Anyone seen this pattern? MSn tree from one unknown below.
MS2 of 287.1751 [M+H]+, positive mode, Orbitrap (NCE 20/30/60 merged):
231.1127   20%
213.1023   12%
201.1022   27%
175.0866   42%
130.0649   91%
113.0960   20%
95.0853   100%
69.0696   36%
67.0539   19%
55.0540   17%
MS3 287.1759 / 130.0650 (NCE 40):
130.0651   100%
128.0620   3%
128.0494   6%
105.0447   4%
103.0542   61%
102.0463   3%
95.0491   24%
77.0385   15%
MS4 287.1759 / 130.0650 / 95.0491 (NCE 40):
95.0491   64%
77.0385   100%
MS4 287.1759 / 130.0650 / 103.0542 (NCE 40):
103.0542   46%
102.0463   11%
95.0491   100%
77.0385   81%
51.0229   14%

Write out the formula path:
C17H23N2O2+, minus C8H15NO2 gives C9H8N+, minus CHN gives C8H7+
{"formula": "C17H22N2O2", "smiles": "CC1(C)CC(NC(=O)Cn2ccc3ccccc32)CCO1"}
